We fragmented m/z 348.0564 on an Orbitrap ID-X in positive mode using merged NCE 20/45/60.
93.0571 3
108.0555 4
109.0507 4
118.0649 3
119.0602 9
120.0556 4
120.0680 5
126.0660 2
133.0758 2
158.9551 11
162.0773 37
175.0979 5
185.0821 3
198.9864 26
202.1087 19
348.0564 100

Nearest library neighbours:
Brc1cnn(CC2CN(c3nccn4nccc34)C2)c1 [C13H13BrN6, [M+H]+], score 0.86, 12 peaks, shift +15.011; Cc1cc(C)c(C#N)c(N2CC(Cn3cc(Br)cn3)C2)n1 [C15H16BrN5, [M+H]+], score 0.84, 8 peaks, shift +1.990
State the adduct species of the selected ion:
[M+H]+
Proposed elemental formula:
C13H14BrN7
The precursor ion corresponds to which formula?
C13H15BrN7+
What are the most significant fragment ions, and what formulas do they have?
202.1087 C10H12N5+; 198.9864 C7H8BrN2+; 162.0773 C7H8N5+
What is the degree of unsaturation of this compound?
10
Functional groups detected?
pyrazole, pyrimidine, aryl bromide
Structural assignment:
Cc1cc(N2CC(Cn3cc(Br)cn3)C2)n2ncnc2n1
